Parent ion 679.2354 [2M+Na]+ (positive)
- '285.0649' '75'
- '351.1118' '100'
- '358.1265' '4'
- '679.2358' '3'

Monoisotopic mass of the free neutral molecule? 328.1223
Which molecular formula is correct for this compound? C18H17FN2O3
Formula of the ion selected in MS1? C36H34F2N4NaO6+
Note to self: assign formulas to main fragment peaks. 351.1118 C18H17FN2NaO3+, 285.0649 C13H11FN2NaO3+
What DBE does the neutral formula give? 11
Putative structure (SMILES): O=C(CN1C(=O)C2C3C=CC(C3)C2C1=O)NCc1cccc(F)c1
Which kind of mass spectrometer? Bruker timsTOF Pro 2
Energy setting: stepped 20/40/60 eV
Collision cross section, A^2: 247.9
